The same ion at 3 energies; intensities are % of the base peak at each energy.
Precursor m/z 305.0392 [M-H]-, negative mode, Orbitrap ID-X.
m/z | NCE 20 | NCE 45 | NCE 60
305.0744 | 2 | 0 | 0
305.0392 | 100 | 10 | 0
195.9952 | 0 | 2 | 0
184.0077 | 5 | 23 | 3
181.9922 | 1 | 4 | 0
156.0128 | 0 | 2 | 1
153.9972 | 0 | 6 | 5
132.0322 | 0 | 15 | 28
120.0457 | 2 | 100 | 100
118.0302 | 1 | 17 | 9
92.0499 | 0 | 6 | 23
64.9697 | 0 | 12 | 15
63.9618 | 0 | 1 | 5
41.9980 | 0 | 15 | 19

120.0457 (C7H6NO-) becomes the base peak at high energy, while 305.0392 (C14H10FN2O3S-) holds that role at low energy.
- State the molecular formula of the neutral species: C14H11FN2O3S
- Output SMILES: O=C1Nc2ccccc2S(=O)(=O)N1Cc1ccc(F)cc1
- Best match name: 2-[(4-fluorophenyl)methyl]-3,4-dihydro-2H-1lambda6,2,4-benzothiadiazine-1,1,3-trione
